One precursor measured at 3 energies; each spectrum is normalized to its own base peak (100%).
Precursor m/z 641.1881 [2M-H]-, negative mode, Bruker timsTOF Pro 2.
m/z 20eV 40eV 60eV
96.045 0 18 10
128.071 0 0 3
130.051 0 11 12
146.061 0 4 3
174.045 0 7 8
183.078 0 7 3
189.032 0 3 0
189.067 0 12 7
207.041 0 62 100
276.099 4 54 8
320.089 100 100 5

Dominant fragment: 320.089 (C14H14N3O6-) at low energy, 207.041 (C9H7N2O4-) at high energy.
Fragments: 320.089 C14H14N3O6-, 276.099 C13H14N3O4-, 207.041 C9H7N2O4-, 130.051 C5H8NO3-, 96.045 C5H6NO-
Formula: C14H15N3O6
Smiles: O=C(O)C1COCCN1C(=O)CCc1nc(-c2ccco2)no1
Name: 4-{3-[3-(furan-2-yl)-1,2,4-oxadiazol-5-yl]propanoyl}morpholine-3-carboxylic acid
